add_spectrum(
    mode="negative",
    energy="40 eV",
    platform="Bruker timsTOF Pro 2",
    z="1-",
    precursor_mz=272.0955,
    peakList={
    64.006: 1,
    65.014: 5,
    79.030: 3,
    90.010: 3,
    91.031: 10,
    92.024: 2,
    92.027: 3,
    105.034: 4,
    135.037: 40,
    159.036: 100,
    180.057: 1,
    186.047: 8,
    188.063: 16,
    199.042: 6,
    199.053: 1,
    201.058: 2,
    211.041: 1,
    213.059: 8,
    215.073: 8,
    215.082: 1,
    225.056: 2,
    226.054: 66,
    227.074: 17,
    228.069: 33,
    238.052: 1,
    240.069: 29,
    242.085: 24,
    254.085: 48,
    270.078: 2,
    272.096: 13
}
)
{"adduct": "[M-H]-", "precursor_ion": "C13H11FN5O-", "fragments": "254.085 C13H9FN5-; 242.085 C12H9FN5-; 240.069 C12H7FN5-; 228.069 C11H7FN5-; 226.054 C11H5FN5-", "neutral_losses": "H2O (water) to 254.085, CH2O (formaldehyde) to 242.085", "formula": "C13H12FN5O", "rdbe": "10", "smiles": "Fc1ccc(Nc2ncnc3c2cnn3CCO)cc1"}
